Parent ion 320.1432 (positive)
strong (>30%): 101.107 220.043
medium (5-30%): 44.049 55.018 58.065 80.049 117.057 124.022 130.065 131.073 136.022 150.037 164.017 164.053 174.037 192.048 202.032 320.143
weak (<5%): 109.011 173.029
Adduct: [M+H]+
Candidate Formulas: C12H24ClF2NO4 (-0.8 ppm), C16H21N3O2S (+1.5 ppm), C13H19F6NO (-3.6 ppm); 21 CHNOPSFCl formulas within 5 ppm
Formula: C16H21N3O2S
Fragments: 220.043 C11H10NO2S+; 101.107 C5H13N2+; 58.065 C3H8N+
Smiles: CN1CCN(C(=O)CC2CSc3ccccc3NC2=O)CC1
Instrument: Orbitrap ID-X, MSn scans merged into one pseudo-MS2
Collision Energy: merged NCE 20/30/40/60
